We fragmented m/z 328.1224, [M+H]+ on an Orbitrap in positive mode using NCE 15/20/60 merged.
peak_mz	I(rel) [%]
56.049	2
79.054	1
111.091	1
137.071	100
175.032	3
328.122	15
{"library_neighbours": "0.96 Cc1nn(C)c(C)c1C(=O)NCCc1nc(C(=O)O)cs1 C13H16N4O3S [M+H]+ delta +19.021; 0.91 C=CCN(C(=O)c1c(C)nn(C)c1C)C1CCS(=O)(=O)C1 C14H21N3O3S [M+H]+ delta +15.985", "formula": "C16H17N5OS", "smiles": "Cc1nn(C)c(C)c1C(=O)NCc1nccnc1-c1ccsc1"}
